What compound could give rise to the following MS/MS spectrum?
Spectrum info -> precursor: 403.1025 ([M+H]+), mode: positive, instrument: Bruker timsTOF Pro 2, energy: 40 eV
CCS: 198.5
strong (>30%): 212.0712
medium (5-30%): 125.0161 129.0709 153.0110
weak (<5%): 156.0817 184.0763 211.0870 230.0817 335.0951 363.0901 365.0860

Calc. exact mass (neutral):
402.0947
What's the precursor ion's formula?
C21H18ClF2N2O2+
Fragment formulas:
335.0951 C20H16ClN2O+; 212.0712 C13H10NO2+; 211.0870 C13H11N2O+
Formula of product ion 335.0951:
C20H16ClN2O+
Neutral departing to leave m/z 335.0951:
CH2F2O
Give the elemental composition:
C21H17ClF2N2O2
Compute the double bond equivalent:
13
What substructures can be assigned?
amide; benzene ring; pyridine; aryl chloride
Inferred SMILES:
Cc1[nH]c(=O)c(C(=O)NCC(F)(F)c2ccc(Cl)cc2)cc1-c1ccccc1
